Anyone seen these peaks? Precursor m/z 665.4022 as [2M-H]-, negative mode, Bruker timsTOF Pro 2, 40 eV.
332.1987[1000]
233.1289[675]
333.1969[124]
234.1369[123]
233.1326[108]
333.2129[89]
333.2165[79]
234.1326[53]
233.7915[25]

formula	C18H27N3O3
smiles	Cc1cccc(C(=O)NC2CCN(C(=O)NC(C)(C)C)CC2)c1O
name	N-tert-butyl-4-(2-hydroxy-3-methylbenzamido)piperidine-1-carboxamide
